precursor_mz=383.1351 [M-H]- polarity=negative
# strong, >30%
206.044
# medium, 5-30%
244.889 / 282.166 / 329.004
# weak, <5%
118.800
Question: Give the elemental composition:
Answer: C20H21FN4OS
Question: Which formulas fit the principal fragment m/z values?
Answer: 206.044 C11H9FNS-
Question: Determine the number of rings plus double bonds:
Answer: 12
Question: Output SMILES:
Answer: Cc1nc(Cc2ccc(F)cc2)sc1C(=O)N1CCCC(c2ccn[nH]2)C1
Question: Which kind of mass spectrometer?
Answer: Bruker timsTOF Pro 2
Question: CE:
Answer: stepped 20/40/60 eV
Question: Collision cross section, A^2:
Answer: 214.0
